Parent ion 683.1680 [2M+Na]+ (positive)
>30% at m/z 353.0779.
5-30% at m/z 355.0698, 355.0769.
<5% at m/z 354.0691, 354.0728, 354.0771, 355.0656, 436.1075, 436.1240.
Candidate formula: C16H15ClN4O2. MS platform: Bruker timsTOF Pro 2. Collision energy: 20 eV. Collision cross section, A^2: 247.2.
